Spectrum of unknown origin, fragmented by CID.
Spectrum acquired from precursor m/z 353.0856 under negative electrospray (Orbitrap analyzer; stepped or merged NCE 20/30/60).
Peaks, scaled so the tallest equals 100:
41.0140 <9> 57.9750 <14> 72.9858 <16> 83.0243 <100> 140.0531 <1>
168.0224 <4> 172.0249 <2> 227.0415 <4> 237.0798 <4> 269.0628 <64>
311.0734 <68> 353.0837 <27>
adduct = [M-H]-
neutral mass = 354.0933
formula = C13H18N6O2S2
groups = amide
smiles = CC(=O)Nc1nnc(CCCCCc2nnc(NC(C)=O)s2)s1
